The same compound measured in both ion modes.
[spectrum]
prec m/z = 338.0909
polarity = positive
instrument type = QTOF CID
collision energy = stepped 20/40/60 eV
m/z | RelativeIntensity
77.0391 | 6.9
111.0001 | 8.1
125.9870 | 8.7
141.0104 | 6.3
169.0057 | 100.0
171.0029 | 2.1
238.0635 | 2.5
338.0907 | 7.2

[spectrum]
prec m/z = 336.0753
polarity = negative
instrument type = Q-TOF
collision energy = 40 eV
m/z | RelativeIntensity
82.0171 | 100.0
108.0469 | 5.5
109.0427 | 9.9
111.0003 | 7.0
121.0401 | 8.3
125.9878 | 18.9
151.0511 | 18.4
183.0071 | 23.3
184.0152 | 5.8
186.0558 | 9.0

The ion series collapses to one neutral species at 337.0836 from 338.0909 as [M+H]+; 337.0826 from 336.0753 as [M-H]-.
Question: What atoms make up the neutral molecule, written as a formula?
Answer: C15H16ClN3O4
Question: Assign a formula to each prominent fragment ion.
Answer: from the [M+H]+ precursor, 169.0057 C8H6ClO2+; 141.0104 C7H6ClO+; 111.0001 C6H4Cl+; 77.0391 C6H5+
Question: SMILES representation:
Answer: COc1ccc(C(=O)NC2COCC2Oc2cn[nH]c2)cc1Cl
